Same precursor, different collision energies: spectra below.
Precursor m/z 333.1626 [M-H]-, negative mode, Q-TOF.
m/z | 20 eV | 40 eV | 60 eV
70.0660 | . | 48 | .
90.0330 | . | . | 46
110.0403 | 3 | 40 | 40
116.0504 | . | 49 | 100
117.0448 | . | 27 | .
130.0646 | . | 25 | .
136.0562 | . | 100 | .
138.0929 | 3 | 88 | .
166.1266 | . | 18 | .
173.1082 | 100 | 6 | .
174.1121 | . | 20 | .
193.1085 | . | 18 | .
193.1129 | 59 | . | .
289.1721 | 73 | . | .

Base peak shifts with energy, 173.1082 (C11H13N2-) first, then 116.0504 (C8H6N-) at the top of the ramp.
formula: C18H23FN2O3
smiles: O=C(O)C1(C(=O)N2CCCN(c3ccccc3F)CC2)CCCC1
